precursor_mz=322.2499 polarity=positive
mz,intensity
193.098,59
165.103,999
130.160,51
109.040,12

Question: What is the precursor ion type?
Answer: [M+H]+
Question: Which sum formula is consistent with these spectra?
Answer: C18H31N3O2
Question: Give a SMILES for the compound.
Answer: CC(C)CN(CC(C)C)C(=O)Cn1nc(C(C)(C)C)ccc1=O
Question: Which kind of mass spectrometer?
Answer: Bruker timsTOF Pro 2
Question: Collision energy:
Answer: 40 eV
Question: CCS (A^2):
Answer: 180.2
